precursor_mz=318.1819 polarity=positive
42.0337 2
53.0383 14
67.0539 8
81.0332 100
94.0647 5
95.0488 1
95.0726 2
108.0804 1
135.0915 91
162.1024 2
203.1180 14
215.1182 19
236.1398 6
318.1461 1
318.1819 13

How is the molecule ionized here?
[M+H]+
Which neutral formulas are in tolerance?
C14H24FN3O4 (-1.5 ppm), C8H25FN7O3P (+1.8 ppm), C17H23N3O3 (+2.2 ppm), C15H25F2N3S (+2.8 ppm); 12 CHNOPSFCl formulas within 5 ppm
Deduce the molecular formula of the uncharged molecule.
C17H23N3O3
What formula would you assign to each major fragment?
236.1398 C12H18N3O2+; 215.1182 C13H15N2O+; 135.0915 C8H11N2+; 94.0647 C6H8N+; 81.0332 C5H5O+; 53.0383 C4H5+
Best-matching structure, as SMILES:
CCOCC(=O)N(Cc1ccco1)Cc1nn(C)c2c1CCC2
Which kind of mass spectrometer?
Orbitrap ID-X
CE:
NCE 20/30/60 merged
